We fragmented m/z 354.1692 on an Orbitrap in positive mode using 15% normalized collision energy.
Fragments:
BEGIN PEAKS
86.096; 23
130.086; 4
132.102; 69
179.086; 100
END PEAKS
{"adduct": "[M+H]+", "neutral_mass": "353.1627", "formula": "C21H23NO4", "smiles": "CC(C)C(C(=O)O)N(C)C(=O)OCC1c2ccccc2-c2ccccc21", "name": "Fmoc-N-Me-Val-OH"}
